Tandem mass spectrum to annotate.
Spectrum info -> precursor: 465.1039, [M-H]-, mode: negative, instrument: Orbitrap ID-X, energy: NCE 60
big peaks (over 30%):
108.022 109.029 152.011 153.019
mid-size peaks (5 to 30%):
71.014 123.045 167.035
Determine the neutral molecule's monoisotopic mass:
466.1111
To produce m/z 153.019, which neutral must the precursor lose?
C14H16O8
Anyone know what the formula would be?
C21H22O12
Which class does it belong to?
Tannins / Hydrolyzable tannins
What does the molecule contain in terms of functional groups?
carboxylic acid, ester, phenol, alcohol, methoxy, glycoside, benzene ring
Compound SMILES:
COc1cc(C(=O)O)ccc1OC1OC(COC(=O)c2ccc(O)c(O)c2)C(O)C(O)C1O
